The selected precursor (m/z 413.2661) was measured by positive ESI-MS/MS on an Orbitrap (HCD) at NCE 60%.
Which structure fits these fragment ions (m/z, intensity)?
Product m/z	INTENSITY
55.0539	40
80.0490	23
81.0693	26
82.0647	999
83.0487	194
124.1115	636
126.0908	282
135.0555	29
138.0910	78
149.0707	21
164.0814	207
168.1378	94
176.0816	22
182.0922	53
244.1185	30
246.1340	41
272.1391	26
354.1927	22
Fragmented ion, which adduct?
[M+H]+
Molecular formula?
C22H32N6O2
Propose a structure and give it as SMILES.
C1(c2noc(-c3nn(C)c4c3CN(C(=O)CC3CCN(C(C)C)CC3)CC4)n2)CC1
